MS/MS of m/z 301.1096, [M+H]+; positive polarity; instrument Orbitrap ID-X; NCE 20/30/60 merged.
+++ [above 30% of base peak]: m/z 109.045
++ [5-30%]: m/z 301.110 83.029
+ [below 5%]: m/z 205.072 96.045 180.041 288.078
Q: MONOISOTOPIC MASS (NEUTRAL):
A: 300.1023
Q: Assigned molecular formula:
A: C15H13FN4O2
Q: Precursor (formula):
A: C15H14FN4O2+
Q: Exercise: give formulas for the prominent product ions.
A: 205.072 C9H9N4O2+, 109.045 C7H6F+
Q: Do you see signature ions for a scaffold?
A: 109.045 = fluorobenzyl
Q: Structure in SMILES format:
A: CN(Cc1ccccc1F)C(=O)c1cccn2c(=O)[nH]nc12
